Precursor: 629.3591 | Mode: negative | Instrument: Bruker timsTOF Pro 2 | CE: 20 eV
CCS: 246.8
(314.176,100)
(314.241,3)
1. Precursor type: [2M-H]-
2. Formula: C19H25NO3
3. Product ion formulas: 314.176 C19H24NO3-
